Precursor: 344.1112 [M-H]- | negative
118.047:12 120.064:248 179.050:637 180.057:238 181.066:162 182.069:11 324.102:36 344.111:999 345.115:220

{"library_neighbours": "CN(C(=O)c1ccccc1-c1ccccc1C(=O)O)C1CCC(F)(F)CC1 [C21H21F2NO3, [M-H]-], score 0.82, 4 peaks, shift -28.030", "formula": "C19H17F2NO3", "precursor_ion": "C19H16F2NO3-", "smiles": "C1CCC(F)(F)CN1C(=O)c1ccccc1-c1ccccc1C(=O)O", "instrument": "Bruker timsTOF Pro 2", "collision_energy": "20 eV", "ccs": "175.3"}
